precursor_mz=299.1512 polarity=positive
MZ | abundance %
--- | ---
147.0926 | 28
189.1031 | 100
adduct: [M+H]+
candidate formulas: C13H19FN4O3 (-0.7 ppm), C16H18N4O2 (+3.2 ppm), C11H24FN2O4P (-6.2 ppm), C13H22N4O2S (-8.1 ppm), C13H24F2O3S (+8.4 ppm); 29 CHNOPSFCl formulas within 10 ppm
formula: C16H18N4O2
groups: lactam, aniline nitrogen, benzene ring
smiles: CC1CC(=O)Nc2ccccc2N1Cc1nc(C2CC2)no1
name: 5-[(3-cyclopropyl-1,2,4-oxadiazol-5-yl)methyl]-4-methyl-2,3,4,5-tetrahydro-1H-1,5-benzodiazepin-2-one
instrument: Bruker timsTOF Pro 2
collision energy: 20 eV
ccs: 236.7
